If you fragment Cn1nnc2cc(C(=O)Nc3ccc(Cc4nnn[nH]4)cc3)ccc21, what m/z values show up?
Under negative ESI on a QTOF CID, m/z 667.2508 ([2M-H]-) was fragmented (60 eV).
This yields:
strong (> 30 %) | 333.122 [C16H13N8O-] 290.104
medium (5–30 %) | 305.113
weak (≤ 5 %) | 264.099 250.097 [C15H12N3O-] 234.080 130.067 104.049 [C7H6N-]
CCS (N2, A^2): 242.0
